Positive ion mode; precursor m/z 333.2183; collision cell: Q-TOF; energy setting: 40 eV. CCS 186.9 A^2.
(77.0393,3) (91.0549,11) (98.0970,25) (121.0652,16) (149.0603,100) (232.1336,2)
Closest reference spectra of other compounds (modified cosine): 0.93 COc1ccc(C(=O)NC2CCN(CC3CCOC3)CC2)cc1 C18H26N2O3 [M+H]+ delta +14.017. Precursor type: [M+H]+. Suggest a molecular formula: C19H28N2O3. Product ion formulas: 149.0603 C9H9O2+; 121.0652 C8H9O+; 98.0970 C6H12N+; 91.0549 C7H7+. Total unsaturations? 7. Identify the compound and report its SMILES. COc1cc(C(=O)NC2CCN(CC3CCOC3)CC2)ccc1C. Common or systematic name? 3-methoxy-4-methyl-N-{1-[(oxolan-3-yl)methyl]piperidin-4-yl}benzamide.
